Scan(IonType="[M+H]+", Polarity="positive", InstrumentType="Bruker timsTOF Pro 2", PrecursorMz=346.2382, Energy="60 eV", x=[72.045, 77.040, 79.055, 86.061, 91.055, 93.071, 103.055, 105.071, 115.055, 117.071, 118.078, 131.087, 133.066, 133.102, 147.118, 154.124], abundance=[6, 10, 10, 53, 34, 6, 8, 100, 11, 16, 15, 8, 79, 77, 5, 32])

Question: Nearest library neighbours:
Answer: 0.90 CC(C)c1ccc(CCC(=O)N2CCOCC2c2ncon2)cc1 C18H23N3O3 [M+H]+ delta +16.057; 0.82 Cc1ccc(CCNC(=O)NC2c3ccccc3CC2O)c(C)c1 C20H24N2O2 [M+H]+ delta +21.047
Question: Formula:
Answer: C21H31NO3
Question: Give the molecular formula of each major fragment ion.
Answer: 133.102 C10H13+, 133.066 C9H9O+, 105.071 C8H9+, 91.055 C7H7+, 86.061 C4H8NO+
Question: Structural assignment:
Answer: CC(C)c1ccc(CCC(=O)N2CCOCC2C2CCCC2O)cc1
